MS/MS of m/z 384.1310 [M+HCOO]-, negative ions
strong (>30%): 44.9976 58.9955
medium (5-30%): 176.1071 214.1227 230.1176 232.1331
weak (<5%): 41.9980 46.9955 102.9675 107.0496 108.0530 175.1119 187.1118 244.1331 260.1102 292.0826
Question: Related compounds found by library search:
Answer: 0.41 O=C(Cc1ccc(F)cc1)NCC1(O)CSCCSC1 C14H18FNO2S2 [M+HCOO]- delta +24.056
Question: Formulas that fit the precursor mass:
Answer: C17H25NO2S2 (+0.4 ppm), C14H21ClF3N3O (+0.8 ppm), C11H22ClF4N3O2 (-2.6 ppm), C14H23F2NO4S (+3.6 ppm); 24 CHNOPSFCl formulas within 5 ppm
Question: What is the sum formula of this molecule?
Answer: C17H25NO2S2
Question: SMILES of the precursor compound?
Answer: CC(C)(C)c1ccc(C(=O)NCC2(O)CSCCSC2)cc1
Question: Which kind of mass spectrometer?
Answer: Orbitrap ID-X
Question: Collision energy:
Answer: 60% (normalized)
